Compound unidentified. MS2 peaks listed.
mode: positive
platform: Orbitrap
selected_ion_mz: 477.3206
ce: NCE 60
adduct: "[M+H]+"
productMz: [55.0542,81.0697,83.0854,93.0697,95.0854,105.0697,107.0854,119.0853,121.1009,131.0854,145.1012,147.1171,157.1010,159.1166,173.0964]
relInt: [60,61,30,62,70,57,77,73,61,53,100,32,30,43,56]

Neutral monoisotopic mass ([M+H]+): 477.3206 - 1.0073 = 476.3133 Da
34 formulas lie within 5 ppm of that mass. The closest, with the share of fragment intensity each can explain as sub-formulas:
C28H44O6 -1.0 ppm, 100%
C24H41ClN8 -2.0 ppm, 100%
C29H48OS2 -2.8 ppm, 100%
C29H40N4O2 -3.8 ppm, 100%
Tie-break: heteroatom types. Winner C28H44O6 (-1.0 ppm, RDBE 7); runner-up C24H41ClN8 needs more element kinds.
Taking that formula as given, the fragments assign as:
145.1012 C11H13+, loss of C17H32O6
121.1009 C9H13+, loss of C19H32O6
119.0853 C9H11+, loss of C19H34O6
107.0854 C8H11+, loss of C20H34O6
95.0854 C7H11+, loss of C21H34O6
93.0697 C7H9+, loss of C21H36O6
81.0697 C6H9+, loss of C22H36O6
Here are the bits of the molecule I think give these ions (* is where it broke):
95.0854 *C(*)CC(=C)C(C)C
93.0697 *C(*)CC(=C)C(C)C
81.0697 *CC(=C)C(C)C
The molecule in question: Ergosta-7,24(28)-dien-6-one, 2,3,14,20,22-pentahydroxy-, (2beta,3beta,5beta,22R)- (C28H44O6), SMILES C=C(CC(O)C(C)(O)C1CCC2(O)C3=CC(=O)C4CC(O)C(O)CC4(C)C3CCC12C)C(C)C.
